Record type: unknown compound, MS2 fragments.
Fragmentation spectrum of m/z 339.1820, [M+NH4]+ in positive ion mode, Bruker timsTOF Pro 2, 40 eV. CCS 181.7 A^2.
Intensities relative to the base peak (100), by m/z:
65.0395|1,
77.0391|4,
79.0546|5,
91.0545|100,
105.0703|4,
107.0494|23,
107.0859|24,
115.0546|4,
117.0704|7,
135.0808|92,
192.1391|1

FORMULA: C18H24ClNO2
SMILES: C(CCN(Cc1cccc(Cl)c1)CC1CC2CC2C1)C(=O)O
